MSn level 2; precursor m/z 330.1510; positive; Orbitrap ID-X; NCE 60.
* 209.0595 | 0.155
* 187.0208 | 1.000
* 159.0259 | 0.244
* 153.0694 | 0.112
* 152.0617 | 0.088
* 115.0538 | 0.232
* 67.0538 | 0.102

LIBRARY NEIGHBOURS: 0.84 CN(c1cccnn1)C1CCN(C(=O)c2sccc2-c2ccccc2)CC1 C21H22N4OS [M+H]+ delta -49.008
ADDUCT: [M+H]+
CANDIDATE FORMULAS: C12H20FN7OS (+1.0 ppm), C13H28ClNO4S (+2.9 ppm), C19H23NO2S (-3.7 ppm); 24 CHNOPSFCl formulas within 5 ppm
FORMULA: C19H23NO2S
NAME: N-(2-cyclohexyl-2-hydroxyethyl)-4-(thiophen-3-yl)benzamide
SMILES: O=C(NCC(O)C1CCCCC1)c1ccc(-c2ccsc2)cc1
